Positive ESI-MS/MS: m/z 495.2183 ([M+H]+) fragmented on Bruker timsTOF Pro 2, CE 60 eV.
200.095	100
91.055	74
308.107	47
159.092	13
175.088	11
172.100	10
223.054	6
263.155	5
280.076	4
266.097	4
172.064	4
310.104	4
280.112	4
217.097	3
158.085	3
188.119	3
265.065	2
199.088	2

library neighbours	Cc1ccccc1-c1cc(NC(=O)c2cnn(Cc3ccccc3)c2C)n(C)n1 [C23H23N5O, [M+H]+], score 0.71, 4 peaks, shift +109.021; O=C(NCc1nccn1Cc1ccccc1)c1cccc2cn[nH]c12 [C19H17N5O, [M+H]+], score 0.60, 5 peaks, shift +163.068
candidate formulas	C25H30N6O3S (+2.1 ppm), C24H32ClFN4O4 (+2.9 ppm), C23H27FN10S (-3.0 ppm), C26H33ClF2N2O3 (-7.6 ppm), C19H32F6N4O2S (-8.1 ppm); 301 CHNOPSFCl formulas within 10 ppm
formula	C25H30N6O3S
fragments	308.107 C14H18N3O3S+; 159.092 C10H11N2+; 91.055 C7H7+
diagnostic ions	91.055 = benzyl/tropylium
rdbe	14
smiles	CCn1c(CCC(=O)Nc2cc(C)nn2Cc2ccccc2)nc2cc(S(=O)(=O)N(C)C)ccc21
